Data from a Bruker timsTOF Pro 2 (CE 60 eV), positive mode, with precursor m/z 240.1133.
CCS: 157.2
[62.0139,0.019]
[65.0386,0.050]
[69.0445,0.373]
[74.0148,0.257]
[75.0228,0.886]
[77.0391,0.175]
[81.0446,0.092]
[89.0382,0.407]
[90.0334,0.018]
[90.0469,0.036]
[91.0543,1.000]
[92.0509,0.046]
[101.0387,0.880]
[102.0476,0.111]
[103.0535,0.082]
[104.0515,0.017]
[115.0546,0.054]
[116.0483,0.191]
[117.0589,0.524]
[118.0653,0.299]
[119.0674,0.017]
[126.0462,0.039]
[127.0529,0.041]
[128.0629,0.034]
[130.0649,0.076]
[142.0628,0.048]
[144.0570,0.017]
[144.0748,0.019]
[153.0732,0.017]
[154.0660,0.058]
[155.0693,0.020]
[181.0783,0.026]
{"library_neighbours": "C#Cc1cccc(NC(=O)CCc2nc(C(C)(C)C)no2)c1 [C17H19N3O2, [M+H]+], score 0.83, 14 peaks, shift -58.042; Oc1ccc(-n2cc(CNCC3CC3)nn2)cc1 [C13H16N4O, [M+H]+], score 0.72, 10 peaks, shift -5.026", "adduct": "[M+H]+", "formula": "C14H13N3O", "fragments": "117.0589 C8H7N+, 101.0387 C8H5+, 75.0228 C6H3+", "name": "N-(3-ethynylphenyl)-3-(1H-pyrazol-1-yl)propanamide", "smiles": "c1ccnn1CCC(=O)Nc1cccc(C#C)c1"}
